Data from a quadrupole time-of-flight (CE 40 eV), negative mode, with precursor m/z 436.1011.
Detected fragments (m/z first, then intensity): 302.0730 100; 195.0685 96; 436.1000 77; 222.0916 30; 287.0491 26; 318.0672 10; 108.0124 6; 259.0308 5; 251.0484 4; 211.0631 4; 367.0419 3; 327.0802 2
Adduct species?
[M-H]-
Which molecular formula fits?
C19H23N3O5S2
SMILES:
CN(C)S(=O)(=O)c1cccc(C(=O)Nc2ccc(S(=O)(=O)N3CCCC3)cc2)c1
